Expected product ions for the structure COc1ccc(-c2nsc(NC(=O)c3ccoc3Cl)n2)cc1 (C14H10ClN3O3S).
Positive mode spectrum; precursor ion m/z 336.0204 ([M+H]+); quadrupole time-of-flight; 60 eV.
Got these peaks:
Dominant (above 30% of base peak) at m/z 128.974 [C5H2ClO2+]; 86.964.
Intermediate (5-30%) at m/z 72.985 [C3H2Cl+]; 100.979 [C4H2ClO+]; 134.061.
Minor (below 5%) at m/z 119.037.
Ion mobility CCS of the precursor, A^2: 171.4
